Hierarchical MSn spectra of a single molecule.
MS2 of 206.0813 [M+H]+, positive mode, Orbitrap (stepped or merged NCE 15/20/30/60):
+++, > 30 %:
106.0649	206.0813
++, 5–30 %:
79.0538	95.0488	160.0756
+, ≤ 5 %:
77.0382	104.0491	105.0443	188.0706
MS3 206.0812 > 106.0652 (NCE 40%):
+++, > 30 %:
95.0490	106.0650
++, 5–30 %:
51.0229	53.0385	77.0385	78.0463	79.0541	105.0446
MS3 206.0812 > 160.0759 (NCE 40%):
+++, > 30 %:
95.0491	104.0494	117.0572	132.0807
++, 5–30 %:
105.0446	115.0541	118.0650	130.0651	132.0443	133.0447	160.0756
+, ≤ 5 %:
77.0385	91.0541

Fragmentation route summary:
C11H12NO3+ -(C4H4O3)-> C7H8N+
C11H12NO3+ -(CH2O2)-> C10H10NO+
Q: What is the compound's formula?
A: C11H11NO3
Q: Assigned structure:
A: O=C(O)C1CC(=O)N(c2ccccc2)C1
